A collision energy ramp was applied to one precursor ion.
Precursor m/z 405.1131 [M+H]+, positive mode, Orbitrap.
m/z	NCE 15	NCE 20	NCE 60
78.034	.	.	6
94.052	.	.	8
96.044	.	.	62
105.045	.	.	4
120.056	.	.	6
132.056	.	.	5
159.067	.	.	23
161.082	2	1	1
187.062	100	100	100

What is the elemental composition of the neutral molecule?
C20H16N6O2S
Best-matching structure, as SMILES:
Nc1c(C(=O)Nc2cccc(NC(=O)c3cccs3)c2)cnn1-c1ccccn1
